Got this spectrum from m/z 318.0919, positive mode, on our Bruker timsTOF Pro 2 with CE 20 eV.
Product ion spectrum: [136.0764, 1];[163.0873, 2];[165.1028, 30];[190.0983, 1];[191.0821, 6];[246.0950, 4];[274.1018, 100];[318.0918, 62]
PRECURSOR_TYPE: [M+H]+. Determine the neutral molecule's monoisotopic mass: 317.0834. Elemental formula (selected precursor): C15H16N3O3S+. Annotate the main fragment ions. 274.1018 C14H16N3OS+. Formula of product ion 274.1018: C14H16N3OS+. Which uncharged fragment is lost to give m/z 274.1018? CO2. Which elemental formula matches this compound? C15H15N3O3S. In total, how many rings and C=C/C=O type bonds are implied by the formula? 10. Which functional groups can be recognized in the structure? methoxy; pyridine; thiophene. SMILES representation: c1(-c2cccs2)nn(Cc2ncc(C)c(OC)c2C)c(=O)o1.
